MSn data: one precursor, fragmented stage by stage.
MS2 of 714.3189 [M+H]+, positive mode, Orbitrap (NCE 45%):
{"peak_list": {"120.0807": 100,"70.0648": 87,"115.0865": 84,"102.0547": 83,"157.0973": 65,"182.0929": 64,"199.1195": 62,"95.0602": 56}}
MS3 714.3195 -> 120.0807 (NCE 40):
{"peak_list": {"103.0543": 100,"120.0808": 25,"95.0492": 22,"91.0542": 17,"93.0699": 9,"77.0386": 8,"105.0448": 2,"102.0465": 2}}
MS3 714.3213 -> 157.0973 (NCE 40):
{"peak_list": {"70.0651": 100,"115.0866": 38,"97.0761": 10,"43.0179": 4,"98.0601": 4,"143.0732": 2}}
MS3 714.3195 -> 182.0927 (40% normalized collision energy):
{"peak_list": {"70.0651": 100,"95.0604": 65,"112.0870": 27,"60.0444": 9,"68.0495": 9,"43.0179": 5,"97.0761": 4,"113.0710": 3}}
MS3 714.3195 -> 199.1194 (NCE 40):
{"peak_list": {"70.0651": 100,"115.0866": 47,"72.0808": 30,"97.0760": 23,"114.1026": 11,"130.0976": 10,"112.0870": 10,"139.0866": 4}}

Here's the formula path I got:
C32H44N9O10+ -(C24H34N8O10)-> C8H10N+
C32H44N9O10+ -(C25H31N7O8)-> C7H13N2O2+
C32H44N9O10+ -(C24H32N6O8)-> C8H12N3O2+
C32H44N9O10+ -(C24H29N5O8)-> C8H15N4O2+
Proposed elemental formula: C32H43N9O10. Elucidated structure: CC(=O)NC(CCCN=C(N)N)C(=O)NC(CCC(=O)O)C(=O)NC(C(=O)NC(Cc1ccccc1)C(=O)Nc1ccc([N+](=O)[O-])cc1)C(C)O. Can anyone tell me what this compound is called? RETF.
